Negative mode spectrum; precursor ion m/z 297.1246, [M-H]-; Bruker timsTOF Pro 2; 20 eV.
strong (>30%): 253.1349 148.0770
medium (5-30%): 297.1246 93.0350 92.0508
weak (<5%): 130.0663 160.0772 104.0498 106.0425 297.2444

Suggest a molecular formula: C17H18N2O3
Annotation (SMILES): O=C(O)c1cccc2c1OCCN(CCc1cccnc1)C2
Can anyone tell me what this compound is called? 4-[2-(pyridin-3-yl)ethyl]-2,3,4,5-tetrahydro-1,4-benzoxazepine-9-carboxylic acid
